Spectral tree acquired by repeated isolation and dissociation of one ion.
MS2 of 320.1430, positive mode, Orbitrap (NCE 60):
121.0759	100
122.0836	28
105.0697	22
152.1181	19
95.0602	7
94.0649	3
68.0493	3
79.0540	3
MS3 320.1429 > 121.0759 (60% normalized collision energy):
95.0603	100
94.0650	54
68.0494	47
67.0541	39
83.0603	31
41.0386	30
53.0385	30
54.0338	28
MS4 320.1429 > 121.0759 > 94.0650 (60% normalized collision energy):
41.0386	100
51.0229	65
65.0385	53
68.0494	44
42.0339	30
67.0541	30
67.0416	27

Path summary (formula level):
C16H22N3O2S+ -(C9H13NO2S)-> C7H9N2+ -(CHN)-> C6H8N+
Q: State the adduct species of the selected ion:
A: [M+H]+
Q: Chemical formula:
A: C16H21N3O2S
Q: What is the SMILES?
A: Cc1cnn(CC2CN(S(=O)(=O)CCc3ccccc3)C2)c1
Q: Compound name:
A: 4-methyl-1-{[1-(2-phenylethanesulfonyl)azetidin-3-yl]methyl}-1H-pyrazole
